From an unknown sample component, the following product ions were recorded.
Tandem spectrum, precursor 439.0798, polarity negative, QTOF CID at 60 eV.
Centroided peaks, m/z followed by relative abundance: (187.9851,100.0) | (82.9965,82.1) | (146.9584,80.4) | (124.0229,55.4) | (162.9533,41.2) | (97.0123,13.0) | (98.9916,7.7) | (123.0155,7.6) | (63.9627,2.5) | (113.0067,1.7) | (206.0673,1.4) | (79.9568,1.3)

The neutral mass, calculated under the [M-H]- assumption, is 439.0798 + 1.0073 = 440.0871 Da.
Taking C22H20N2O4S2 from the 333 candidates at 10 ppm (+1.4 ppm error, RDBE 14).
Going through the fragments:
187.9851 C6H6NO2S2-, loss of C16H13NO2
146.9584 C4H3O2S2-, loss of C18H16N2O2
82.9965 C4H3S-, loss of C18H16N2O4S
Possible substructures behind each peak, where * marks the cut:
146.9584 *c1sccc1S(*)(=O)=O
82.9965 *c1ccsc1*
Note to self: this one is O=S(=O)(c1ccsc1C(=O)Nc1ccc2c(c1)Cc1ccccc1-2)N1CCOCC1, C22H20N2O4S2.
